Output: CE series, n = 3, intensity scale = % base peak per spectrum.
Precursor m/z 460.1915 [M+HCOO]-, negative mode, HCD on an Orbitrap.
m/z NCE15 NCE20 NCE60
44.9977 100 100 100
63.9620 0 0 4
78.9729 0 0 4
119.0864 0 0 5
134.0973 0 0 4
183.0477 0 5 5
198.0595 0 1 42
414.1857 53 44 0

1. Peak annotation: 414.1857 C22H28N3O3S-, 198.0595 C9H12NO2S-
2. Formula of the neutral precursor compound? C22H29N3O3S
3. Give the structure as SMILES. Cc1cc(C)c(S(=O)(=O)N2CCC(C(=O)NCc3ccc(C)nc3)CC2)c(C)c1
